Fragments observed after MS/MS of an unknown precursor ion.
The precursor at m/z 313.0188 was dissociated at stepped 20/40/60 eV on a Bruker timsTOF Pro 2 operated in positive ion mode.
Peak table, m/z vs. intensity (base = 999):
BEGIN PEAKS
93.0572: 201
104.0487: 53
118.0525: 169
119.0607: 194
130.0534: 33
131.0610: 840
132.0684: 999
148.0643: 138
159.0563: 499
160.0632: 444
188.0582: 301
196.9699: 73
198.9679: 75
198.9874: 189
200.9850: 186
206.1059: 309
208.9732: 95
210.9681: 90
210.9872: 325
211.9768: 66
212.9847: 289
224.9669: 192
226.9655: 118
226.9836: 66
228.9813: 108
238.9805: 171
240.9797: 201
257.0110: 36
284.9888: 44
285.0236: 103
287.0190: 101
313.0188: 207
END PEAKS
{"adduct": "[M+H]+", "formula": "C12H13BrN2O3", "smiles": "CCOCC(=O)N1CC(=O)Nc2cc(Br)ccc21"}
